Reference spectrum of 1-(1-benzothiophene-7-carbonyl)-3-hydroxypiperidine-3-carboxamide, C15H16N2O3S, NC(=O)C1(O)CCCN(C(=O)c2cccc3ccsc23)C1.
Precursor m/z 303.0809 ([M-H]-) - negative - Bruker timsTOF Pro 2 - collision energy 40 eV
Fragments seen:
- m/z:133.0117, intensity:100, annotation:C8H5S-
- m/z:240.0497, intensity:45, annotation:C14H10NOS-
- m/z:258.0602, intensity:21, annotation:C14H12NO2S-
- m/z:238.0334, intensity:17
- m/z:215.0049, intensity:13, annotation:C11H5NO2S-
- m/z:224.0721, intensity:10
- m/z:214.0348, intensity:7, annotation:C12H8NOS-
- m/z:175.0226, intensity:6, annotation:C10H7OS-
